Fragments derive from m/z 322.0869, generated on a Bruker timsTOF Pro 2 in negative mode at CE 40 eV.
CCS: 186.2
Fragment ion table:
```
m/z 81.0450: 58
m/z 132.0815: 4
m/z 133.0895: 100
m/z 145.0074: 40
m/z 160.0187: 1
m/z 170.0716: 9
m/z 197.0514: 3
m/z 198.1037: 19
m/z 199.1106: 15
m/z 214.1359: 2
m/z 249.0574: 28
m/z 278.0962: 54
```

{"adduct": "[M-H]-", "precursor_ion": "C14H16N3O4S-", "neutral_losses": "CO2 (carbon dioxide) to 278.0962", "formula": "C14H17N3O4S", "groups": "carboxylic acid, aniline nitrogen, sulfonamide, benzene ring, pyrazole", "smiles": "CCCc1ccc(NS(=O)(=O)c2ccn(C)n2)c(C(=O)O)c1"}
